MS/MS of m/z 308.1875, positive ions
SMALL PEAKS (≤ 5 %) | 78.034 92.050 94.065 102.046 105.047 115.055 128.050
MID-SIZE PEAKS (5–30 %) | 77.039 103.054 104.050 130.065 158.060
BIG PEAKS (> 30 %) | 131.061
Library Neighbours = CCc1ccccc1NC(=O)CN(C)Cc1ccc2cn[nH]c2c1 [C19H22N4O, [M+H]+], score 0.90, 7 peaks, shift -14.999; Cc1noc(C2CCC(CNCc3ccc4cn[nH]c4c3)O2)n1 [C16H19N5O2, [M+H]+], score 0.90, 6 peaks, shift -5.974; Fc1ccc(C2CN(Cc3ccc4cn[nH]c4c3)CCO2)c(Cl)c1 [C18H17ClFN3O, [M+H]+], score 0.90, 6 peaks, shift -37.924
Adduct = [M+H]+
Candidate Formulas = C18H21N5 (+1.7 ppm), C10H22F5N5 (+2.2 ppm), C17H26ClN3 (-4.2 ppm), C14H29NO4S (-4.9 ppm), C11H26N5O3P (+9.4 ppm); 16 CHNOPSFCl formulas within 10 ppm
Formula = C18H21N5
Diagnostic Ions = 77.039 = phenyl
Rdbe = 11
Smiles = c1cncc(CN2CCN(Cc3cccc4cn[nH]c34)CC2)c1
Instrument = Bruker timsTOF Pro 2
Collision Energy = 60 eV
Ccs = 173.5
